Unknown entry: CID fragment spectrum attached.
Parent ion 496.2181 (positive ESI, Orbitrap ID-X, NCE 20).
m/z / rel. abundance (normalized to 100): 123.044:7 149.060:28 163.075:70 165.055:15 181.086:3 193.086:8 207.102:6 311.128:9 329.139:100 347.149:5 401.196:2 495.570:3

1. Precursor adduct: [M+NH4]+
2. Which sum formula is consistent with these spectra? C24H30O10
3. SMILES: O=C(CCc1ccc(O)c(O)c1)CC(CCc1ccc(O)c(O)c1)OC1OCC(O)C(O)C1O
4. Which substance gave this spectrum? Oregonin
